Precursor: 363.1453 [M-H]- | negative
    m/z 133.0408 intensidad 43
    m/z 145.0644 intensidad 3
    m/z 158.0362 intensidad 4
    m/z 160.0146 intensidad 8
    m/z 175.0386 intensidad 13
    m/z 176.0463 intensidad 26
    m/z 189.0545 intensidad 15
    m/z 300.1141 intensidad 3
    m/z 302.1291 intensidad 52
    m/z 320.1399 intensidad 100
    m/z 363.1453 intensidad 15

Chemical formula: C20H20N4O3. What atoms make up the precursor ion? C20H19N4O3-. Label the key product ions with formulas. 176.0463 C8H6N3O2-; 160.0146 C7H2N3O2-; 158.0362 C8H4N3O-. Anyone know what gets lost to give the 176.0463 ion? C12H13NO. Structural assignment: Cc1ccccc1C1(CNC(=O)c2cc(C)c3c(=O)[nH]c(O)nc3n2)CC1. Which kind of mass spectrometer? Bruker timsTOF Pro 2. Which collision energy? 40 eV. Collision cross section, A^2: 192.2.
